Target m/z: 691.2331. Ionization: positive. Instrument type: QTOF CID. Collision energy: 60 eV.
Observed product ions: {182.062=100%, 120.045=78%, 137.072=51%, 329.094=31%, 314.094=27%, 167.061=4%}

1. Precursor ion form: [2M+H]+
2. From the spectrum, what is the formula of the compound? C17H16FN3O4
3. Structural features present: ester; amide; methoxy; aniline nitrogen; benzene ring; aryl fluoride
4. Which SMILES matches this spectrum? COC(=O)c1ccc(F)c(NCC(=O)Nc2ccc(C(N)=O)cc2)c1
5. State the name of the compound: methyl 3-({[(4-carbamoylphenyl)carbamoyl]methyl}amino)-4-fluorobenzoate
